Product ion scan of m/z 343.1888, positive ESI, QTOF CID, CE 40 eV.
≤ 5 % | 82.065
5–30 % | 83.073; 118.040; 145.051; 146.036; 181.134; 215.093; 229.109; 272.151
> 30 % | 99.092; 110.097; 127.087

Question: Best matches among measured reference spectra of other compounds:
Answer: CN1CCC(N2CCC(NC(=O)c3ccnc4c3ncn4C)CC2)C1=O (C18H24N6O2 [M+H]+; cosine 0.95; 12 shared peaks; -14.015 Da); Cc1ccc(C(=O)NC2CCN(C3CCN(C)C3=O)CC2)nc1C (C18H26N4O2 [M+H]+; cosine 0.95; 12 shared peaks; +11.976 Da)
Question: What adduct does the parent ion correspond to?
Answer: [M+H]+
Question: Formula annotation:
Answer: C17H22N6O2
Question: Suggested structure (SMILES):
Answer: CN1CCC(N2CCC(NC(=O)c3ccc4nc[nH]c4n3)CC2)C1=O
Question: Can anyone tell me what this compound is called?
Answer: N-[1-(1-methyl-2-oxopyrrolidin-3-yl)piperidin-4-yl]-3H-imidazo[4,5-b]pyridine-5-carboxamide
